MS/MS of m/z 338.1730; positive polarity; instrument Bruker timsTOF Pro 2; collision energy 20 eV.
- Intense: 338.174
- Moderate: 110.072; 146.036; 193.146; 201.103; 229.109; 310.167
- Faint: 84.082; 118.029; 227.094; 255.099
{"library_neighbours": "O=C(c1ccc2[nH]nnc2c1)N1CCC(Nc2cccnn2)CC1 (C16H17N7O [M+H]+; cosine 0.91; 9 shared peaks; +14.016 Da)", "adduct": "[M+H]+", "formula": "C17H19N7O", "fragments": "229.109 C12H13N4O+, 193.146 C10H17N4+, 146.036 C7H4N3O+", "diagnostic_ions": "84.082 = tetrahydropyridinium (piperidine type)", "rdbe": "12", "smiles": "CN(c1cccnn1)C1CCN(C(=O)c2ccc3[nH]nnc3c2)CC1"}
